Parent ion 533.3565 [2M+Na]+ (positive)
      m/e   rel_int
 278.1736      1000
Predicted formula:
C14H25NO3
Rings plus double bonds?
3
MS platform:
Bruker timsTOF Pro 2
Energy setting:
40 eV
CCS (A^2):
234.7
